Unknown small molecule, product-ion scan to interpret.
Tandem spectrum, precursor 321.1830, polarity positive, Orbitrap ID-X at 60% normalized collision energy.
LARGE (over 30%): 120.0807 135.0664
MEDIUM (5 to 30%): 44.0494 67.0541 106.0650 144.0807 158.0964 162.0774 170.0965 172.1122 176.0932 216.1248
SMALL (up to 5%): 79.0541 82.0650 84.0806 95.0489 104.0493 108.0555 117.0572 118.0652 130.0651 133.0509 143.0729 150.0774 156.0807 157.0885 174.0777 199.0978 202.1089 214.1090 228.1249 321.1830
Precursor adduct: [M+H]+. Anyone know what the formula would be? C18H20N6. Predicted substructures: aniline nitrogen, benzene ring, pyrrolidine, pyrazole, pyrimidine. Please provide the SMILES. Cn1ncc2c(N3CC4CN(c5ccccc5)CC4C3)ncnc21.
